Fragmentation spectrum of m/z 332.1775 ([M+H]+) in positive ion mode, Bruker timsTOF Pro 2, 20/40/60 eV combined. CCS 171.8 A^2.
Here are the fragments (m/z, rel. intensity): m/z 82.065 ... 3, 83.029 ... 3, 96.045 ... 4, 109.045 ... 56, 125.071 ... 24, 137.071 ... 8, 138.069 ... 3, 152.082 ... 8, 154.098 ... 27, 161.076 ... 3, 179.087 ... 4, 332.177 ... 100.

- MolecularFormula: C18H22FN3O2
- Identify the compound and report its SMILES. CC(CC(=O)N1CCc2c(O)nn(C)c2C1)Cc1cccc(F)c1
